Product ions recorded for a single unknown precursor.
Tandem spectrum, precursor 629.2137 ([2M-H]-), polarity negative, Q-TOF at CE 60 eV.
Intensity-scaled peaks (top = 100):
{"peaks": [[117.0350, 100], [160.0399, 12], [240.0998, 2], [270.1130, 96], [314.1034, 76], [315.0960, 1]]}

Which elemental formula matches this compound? C17H17NO5
Canonical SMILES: O=C(c1coc2ccccc12)N1CC2COCCC2(C(=O)O)C1
